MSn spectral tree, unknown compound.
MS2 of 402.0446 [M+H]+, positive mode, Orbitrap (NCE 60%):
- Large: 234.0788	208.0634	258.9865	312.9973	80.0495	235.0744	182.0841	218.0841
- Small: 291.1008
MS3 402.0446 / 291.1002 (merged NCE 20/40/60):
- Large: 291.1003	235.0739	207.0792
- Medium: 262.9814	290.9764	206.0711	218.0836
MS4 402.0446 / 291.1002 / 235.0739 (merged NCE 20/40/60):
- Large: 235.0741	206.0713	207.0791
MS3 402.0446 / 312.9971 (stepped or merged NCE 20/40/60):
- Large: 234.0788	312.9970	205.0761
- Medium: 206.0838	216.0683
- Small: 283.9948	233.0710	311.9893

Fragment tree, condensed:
C18H17BrN3O3+, minus CH4BrO gives C17H13N3O2+, minus C3H4O gives C14H9N3O+
C18H17BrN3O3+, minus C3H7NO2 gives C15H10BrN2O+
- Anyone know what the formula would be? C18H16BrN3O3
- Which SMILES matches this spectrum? COC(=O)CCC1N=C(c2ccccn2)c2cc(Br)ccc2NC1=O
